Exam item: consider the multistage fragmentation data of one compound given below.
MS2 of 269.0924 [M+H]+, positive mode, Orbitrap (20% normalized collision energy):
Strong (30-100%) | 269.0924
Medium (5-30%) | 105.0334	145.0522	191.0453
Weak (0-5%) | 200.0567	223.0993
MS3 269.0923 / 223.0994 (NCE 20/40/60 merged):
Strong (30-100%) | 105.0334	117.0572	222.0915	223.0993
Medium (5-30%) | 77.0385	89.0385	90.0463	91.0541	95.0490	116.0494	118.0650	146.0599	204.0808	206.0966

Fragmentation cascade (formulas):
C15H13N2O3+, minus NO2 gives C15H13NO+
Formula	C15H12N2O3
Smiles	O=C(C=CNc1cccc([N+](=O)[O-])c1)c1ccccc1
